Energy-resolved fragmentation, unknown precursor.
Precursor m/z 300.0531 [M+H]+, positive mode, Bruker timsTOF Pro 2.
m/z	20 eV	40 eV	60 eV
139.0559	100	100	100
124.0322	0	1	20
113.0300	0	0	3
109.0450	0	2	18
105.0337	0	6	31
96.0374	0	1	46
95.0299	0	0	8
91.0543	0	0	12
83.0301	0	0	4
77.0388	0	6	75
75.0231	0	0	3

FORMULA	C13H14FNO2S2
SMILES	COc1ccc(CS(=O)Cc2csc(C)n2)cc1F
NAME	4-{[(3-fluoro-4-methoxyphenyl)methanesulfinyl]methyl}-2-methyl-1,3-thiazole
